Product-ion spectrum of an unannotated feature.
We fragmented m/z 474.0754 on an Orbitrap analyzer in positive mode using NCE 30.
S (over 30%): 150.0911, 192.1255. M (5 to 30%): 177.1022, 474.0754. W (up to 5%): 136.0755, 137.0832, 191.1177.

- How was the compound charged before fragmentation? [M+H]+
- Anyone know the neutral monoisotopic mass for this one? 473.0691
- What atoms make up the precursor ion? C19H19F3N3O4S2+
- What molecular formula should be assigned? C19H18F3N3O4S2
- Substructure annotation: methoxy, aniline nitrogen, sulfonamide, benzene ring, piperazine, thiophene, trifluoromethyl
- Connectivity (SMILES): COc1cccc(N2CCN(S(=O)(=O)c3cc(-c4cc(C(F)(F)F)on4)cs3)CC2)c1
- Annotated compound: 1-(3-METHOXYPHENYL)-4-({4-[5-(TRIFLUOROMETHYL)-1,2-OXAZOL-3-YL]THIOPHEN-2-YL}SULFONYL)PIPERAZINE
